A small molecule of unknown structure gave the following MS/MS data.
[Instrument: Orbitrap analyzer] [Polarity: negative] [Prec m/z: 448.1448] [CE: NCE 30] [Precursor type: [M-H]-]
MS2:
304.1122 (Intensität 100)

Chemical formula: C23H23N5O3S
Sum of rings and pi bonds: 15
Deduced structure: CC1=C(c2ccccc2)S(=O)(=O)N=C1N1CCCN(C(=O)Nc2cccc(C#N)c2)CC1
Chemical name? N-(3-CYANOPHENYL)-4-(4-METHYL-1,1-DIOXIDO-5-PHENYL-3-ISOTHIAZOLYL)-1,4-DIAZEPANE-1-CARBOXAMIDE
